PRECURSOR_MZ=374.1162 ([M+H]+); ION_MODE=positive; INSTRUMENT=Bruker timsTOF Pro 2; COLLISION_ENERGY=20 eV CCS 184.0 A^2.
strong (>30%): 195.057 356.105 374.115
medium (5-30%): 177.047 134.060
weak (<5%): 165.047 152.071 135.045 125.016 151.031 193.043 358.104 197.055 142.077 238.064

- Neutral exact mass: 373.1081
- Candidate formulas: C18H19N3O4S (-1.9 ppm), C20H20ClNO4 (+2.2 ppm), C18H16F5NO2 (-3.2 ppm), C17H22F2NO2PS (+3.3 ppm), C13H25ClFN3O2S2 (+7.6 ppm); 117 CHNOPSFCl formulas within 10 ppm
- Predicted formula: C20H20ClNO4
- Formula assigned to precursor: C20H21ClNO4+
- Assigned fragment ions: 356.105 C20H19ClNO3+, 195.057 C11H12ClO+, 177.047 C11H10Cl+, 165.047 C10H10Cl+, 134.060 C8H8NO+
- Diagnostic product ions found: 125.016 = chlorobenzyl
- Which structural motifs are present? carboxylic acid; amide; benzene ring; aryl chloride
- What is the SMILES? O=C(O)c1cccc(CNC(=O)C2(c3cccc(Cl)c3)CCOCC2)c1
- What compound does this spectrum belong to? 3-({[4-(3-chlorophenyl)oxan-4-yl]formamido}methyl)benzoic acid
